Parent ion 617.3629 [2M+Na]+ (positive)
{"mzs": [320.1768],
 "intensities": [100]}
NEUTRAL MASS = 297.1875
FORMULA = C15H27N3OS
FRAGMENTS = 320.1768 C15H27N3NaOS+
INSTRUMENT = Bruker timsTOF Pro 2
COLLISION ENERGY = 40 eV
CCS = 250.3
